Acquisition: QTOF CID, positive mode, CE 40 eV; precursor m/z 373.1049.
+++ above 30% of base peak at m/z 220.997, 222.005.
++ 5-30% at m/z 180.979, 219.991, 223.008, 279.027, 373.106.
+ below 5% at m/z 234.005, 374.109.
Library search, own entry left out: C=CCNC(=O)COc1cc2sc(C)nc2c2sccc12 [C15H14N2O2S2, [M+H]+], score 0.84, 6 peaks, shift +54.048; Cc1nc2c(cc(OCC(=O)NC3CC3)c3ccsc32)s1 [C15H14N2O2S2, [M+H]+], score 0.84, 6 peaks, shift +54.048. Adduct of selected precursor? [M+H]+. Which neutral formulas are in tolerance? C16H21O8P (+0.6 ppm), C19H20N2O2S2 (+2.7 ppm), C10H20N4O9S (+6.8 ppm); 145 CHNOPSFCl formulas within 10 ppm. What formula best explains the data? C19H20N2O2S2. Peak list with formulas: 279.027 C12H11N2O2S2+, 222.005 C10H8NOS2+, 220.997 C10H7NOS2+. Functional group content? amide, benzene ring, thiophene, thiazole. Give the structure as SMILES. Cc1nc2c(cc(OCC(=O)NC(C3CC3)C3CC3)c3ccsc32)s1.
